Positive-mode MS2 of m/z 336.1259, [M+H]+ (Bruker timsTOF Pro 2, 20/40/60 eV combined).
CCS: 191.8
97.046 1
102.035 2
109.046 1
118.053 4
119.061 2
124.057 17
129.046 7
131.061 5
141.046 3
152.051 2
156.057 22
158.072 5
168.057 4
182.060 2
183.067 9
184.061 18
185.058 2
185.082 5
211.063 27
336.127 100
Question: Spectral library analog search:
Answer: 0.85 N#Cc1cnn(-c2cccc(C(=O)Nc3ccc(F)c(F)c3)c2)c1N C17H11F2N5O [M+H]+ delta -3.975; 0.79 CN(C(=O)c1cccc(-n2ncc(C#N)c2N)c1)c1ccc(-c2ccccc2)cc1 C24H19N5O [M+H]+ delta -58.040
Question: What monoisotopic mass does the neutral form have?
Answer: 335.1182
Question: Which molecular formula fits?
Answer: C18H14FN5O
Question: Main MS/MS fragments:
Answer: 211.063 C11H7N4O+, 185.082 C10H9N4+, 124.057 C7H7FN+
Question: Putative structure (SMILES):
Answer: Cc1cc(F)ccc1NC(=O)c1ccc(-n2ncc(C#N)c2N)cc1
Question: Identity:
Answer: 4-(5-amino-4-cyano-1H-pyrazol-1-yl)-N-(4-fluoro-2-methylphenyl)benzamide
